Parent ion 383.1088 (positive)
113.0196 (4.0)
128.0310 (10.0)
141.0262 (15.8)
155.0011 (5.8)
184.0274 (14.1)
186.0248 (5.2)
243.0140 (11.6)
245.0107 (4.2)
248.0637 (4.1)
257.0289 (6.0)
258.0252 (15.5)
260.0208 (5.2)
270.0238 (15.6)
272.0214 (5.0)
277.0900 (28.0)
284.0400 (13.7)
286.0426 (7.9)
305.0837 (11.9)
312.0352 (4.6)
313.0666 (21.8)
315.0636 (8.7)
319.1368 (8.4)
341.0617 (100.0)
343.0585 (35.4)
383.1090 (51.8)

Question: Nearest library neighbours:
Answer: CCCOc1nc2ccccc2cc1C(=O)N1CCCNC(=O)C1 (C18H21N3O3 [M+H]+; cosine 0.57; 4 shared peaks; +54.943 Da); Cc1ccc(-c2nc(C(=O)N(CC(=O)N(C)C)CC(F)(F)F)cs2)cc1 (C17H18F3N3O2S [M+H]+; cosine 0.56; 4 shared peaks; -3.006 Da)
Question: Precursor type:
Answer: [M+H]+
Question: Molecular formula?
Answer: C17H17ClF2N4O2
Question: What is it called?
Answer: 4-chloro-2-(2,4-difluorophenyl)-5-[3-oxo-4-(propan-2-yl)piperazin-1-yl]-2,3-dihydropyridazin-3-one
Question: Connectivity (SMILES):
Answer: Clc1c(N2CCN(C(C)C)C(=O)C2)cnn(-c2ccc(F)cc2F)c1=O
Question: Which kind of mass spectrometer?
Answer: Bruker timsTOF Pro 2
Question: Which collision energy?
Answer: 40 eV
Question: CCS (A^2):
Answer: 186.7
